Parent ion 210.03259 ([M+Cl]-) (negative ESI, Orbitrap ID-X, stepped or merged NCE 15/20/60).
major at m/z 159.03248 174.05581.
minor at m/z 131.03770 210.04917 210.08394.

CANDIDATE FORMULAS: C10H9NO2 (-0.8 ppm), C5H10ClN5 (+4.1 ppm)
FORMULA: C10H9NO2
FRAGMENTS: 174.05581 C10H8NO2-, 159.03248 C9H5NO2-
RDBE: 7
CLASS: Isoquinolones and derivatives
GROUPS: methoxy; benzene ring; pyridine
SMILES: COc1c[nH]c(=O)c2ccccc12
NAME: 4-methoxy-2h-isoquinolin-1-one
